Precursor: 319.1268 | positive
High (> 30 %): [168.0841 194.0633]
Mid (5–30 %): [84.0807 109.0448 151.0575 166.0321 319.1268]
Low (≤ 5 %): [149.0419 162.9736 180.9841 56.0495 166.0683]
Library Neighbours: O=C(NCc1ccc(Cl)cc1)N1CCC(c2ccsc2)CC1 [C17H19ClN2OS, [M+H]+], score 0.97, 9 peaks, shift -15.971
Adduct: [M+H]+
Neutral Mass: 318.1202
Formula: C17H19FN2OS
Precursor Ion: C17H20FN2OS+
Fragments: 194.0633 C10H12NOS+; 168.0841 C9H14NS+; 151.0575 C9H11S+; 109.0448 C7H6F+; 84.0807 C5H10N+
Diagnostic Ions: 109.0448 = fluorobenzyl; 84.0807 = tetrahydropyridinium (piperidine type)
Smiles: O=C(NCc1ccc(F)cc1)N1CCC(c2cccs2)CC1
Instrument: Orbitrap ID-X
Collision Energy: NCE 30
